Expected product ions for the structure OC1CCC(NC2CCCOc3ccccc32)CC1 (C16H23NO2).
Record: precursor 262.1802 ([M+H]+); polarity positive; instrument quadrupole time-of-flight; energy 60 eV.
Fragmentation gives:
91.055 100
107.050 66
132.057 29
77.039 27
131.050 24
128.062 13
79.055 12
115.055 8
103.055 8
127.055 8
104.063 6
117.071 6
119.086 6
147.081 4
129.070 3
